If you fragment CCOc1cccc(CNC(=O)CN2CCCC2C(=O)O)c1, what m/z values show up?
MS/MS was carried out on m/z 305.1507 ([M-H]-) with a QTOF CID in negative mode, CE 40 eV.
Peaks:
126.0562	100	C6H8NO2-
120.0458	85	C7H6NO-
148.0411	83	C8H6NO2-
261.1616	37	C15H21N2O2-
110.0617	20	C6H8NO-
106.0424	18	C7H6O-
233.1302	12	C13H17N2O2-
114.0555	9	C5H8NO2-
CCS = 173.6
